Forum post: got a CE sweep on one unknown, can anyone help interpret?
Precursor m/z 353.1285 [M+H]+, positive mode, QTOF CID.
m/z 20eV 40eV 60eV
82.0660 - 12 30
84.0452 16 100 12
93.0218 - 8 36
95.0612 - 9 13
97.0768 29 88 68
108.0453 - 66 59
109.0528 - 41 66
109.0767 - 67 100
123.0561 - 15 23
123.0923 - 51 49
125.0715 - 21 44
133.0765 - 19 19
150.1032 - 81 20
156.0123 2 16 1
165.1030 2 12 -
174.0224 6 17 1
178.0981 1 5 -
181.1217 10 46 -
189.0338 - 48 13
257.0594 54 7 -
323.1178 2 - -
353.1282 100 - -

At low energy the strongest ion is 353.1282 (C15H21N4O4S+), but at high energy 109.0767 (C6H9N2+) outgrows it.
1. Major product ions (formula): 257.0594 C10H13N2O4S+, 174.0224 C6H8NO3S+, 165.1030 C9H13N2O+, 156.0123 C6H6NO2S+, 150.1032 C8H12N3+, 133.0765 C8H9N2+, 125.0715 C6H9N2O+, 123.0923 C7H11N2+
2. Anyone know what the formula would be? C15H20N4O4S
3. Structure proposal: Cc1c(C2OCCC2NS(=O)(=O)c2cncc(OC)c2)cnn1C
4. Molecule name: N-[(2R,3S)-2-(1,5-dimethyl-1H-pyrazol-4-yl)oxolan-3-yl]-5-methoxypyridine-3-sulfonamide
